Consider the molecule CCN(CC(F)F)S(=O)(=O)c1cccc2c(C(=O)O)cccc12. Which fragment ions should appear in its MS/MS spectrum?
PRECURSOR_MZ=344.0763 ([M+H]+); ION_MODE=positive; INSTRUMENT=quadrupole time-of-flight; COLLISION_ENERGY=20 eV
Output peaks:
over 30%: 171.0443 / 235.0064 / 199.0506
5 to 30%: 108.0624 / 187.0395 / 145.0653
up to 5%: 115.0547 / 344.0766 / 189.0553
